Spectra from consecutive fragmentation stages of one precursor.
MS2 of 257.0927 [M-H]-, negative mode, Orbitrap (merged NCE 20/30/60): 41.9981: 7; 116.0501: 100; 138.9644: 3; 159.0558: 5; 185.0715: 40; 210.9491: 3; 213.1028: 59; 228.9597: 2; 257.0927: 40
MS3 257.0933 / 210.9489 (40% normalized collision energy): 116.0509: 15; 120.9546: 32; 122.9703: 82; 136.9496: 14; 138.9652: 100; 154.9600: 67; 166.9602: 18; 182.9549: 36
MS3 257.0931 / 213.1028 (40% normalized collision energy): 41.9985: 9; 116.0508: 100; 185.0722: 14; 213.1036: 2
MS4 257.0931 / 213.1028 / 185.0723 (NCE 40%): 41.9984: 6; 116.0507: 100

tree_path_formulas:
C14H13N2O3-, minus CO2 gives C13H13N2O-, minus C2H4 gives C11H9N2O-
- What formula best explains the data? C14H14N2O3
- Predicted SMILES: O=C(NC1(C(=O)O)CCC1)c1cc2ccccc2[nH]1
- Best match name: 1-(1H-indole-2-amido)cyclobutane-1-carboxylic acid
